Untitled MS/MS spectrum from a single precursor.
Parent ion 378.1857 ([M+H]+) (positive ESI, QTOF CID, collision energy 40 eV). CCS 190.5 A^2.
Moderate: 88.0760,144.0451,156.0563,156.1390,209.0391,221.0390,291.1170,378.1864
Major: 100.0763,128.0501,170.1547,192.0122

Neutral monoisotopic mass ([M+H]+): 378.1857 - 1.0073 = 377.1784 Da
10 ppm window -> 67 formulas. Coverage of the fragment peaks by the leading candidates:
C27H23NO +1.2 ppm, 67%
C17H21F2N7O +2.3 ppm, 76%
C19H27N3O3S +2.9 ppm, 100%
Looks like C19H27N3O3S is the answer: fragments fit, +2.9 ppm, RDBE 8.
Observed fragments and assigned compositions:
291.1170 C15H19N2O2S+, loss of morpholine (C4H9NO)
192.0122 C9H6NO2S+, loss of C10H22N2O
170.1547 C10H20NO+, loss of C9H8N2O2S
156.1390 C9H18NO+, loss of C10H10N2O2S
128.0501 C9H6N+, loss of C10H22N2O3S
100.0763 C5H10NO+, loss of C14H18N2O2S; methylene-morpholinium
88.0760 C4H10NO+, loss of C15H18N2O2S
Bond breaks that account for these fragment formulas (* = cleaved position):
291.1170 *C(CNS(=O)(=O)c1cccc2cnccc12)CC(C)C
192.0122 *S(=O)(=O)c1cccc2cnccc12
170.1547 *CC(CC(C)C)N1CCOCC1
156.1390 *C(CC(C)C)N1CCOCC1
The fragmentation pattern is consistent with CC(C)CC(CNS(=O)(=O)c1cccc2cnccc12)N1CCOCC1, formula C19H27N3O3S.
